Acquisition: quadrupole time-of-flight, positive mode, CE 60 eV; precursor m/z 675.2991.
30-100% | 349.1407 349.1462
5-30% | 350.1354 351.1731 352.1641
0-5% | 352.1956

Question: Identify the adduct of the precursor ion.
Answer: [2M+Na]+
Question: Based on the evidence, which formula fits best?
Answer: C18H19FN4O
